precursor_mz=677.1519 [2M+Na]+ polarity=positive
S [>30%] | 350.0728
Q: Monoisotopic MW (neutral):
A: 327.0831
Q: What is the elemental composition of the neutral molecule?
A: C14H12F3N3O3
Q: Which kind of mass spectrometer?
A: Bruker timsTOF Pro 2
Q: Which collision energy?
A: stepped 20/40/60 eV
Q: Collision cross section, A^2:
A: 264.3
